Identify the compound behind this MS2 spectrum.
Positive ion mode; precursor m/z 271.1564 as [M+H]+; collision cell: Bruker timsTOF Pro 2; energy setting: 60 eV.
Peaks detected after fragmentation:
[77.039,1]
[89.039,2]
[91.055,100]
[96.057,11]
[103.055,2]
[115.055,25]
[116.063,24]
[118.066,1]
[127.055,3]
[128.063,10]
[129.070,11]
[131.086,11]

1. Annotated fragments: 131.086 C10H11+; 129.070 C10H9+; 128.063 C10H8+; 116.063 C9H8+; 115.055 C9H7+; 96.057 C4H6N3+; 91.055 C7H7+
2. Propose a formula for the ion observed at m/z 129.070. C10H9+
3. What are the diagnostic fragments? 91.055 = benzyl/tropylium
4. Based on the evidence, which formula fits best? C15H18N4O
5. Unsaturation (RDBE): 9
6. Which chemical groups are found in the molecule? amide, benzene ring
7. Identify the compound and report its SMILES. CCC1c2ccccc2CN1C(=O)Cc1nc(C)n[nH]1
